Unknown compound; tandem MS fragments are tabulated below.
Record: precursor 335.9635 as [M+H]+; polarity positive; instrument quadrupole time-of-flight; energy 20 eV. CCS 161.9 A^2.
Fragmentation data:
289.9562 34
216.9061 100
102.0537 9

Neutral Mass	334.9560
Precursor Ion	C11H12BrClNO4+
Fragments	289.9562 C10H10BrClNO2+; 102.0537 C4H8NO2+
Formula	C11H11BrClNO4
Rdbe	6
Smiles	N(CC(C)(O)C(=O)O)C(=O)c1ccc(Br)cc1Cl
